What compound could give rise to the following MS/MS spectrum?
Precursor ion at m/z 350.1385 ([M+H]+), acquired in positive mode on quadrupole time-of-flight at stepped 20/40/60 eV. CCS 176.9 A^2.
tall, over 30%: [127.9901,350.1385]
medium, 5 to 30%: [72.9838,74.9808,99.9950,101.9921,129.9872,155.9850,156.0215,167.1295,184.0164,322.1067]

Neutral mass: 349.1306
Ion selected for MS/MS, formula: C16H21ClN5O2+
What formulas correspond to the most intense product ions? 322.1067 C14H17ClN5O2+; 184.0164 C8H7ClNO2+; 167.1295 C8H15N4+; 156.0215 C7H7ClNO+; 155.9850 C6H3ClNO2+; 127.9901 C5H3ClNO+; 99.9950 C4H3ClN+
Assign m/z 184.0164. C8H7ClNO2+
Which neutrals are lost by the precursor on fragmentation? C2H4 (ethylene) to 322.1067
Formula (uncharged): C16H20ClN5O2
RDB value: 9
Does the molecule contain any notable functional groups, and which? amide, pyridine, piperidine, aryl chloride
Tentative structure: CCOc1ccc(Cl)c(C(=O)N2CCC(c3nncn3C)CC2)n1
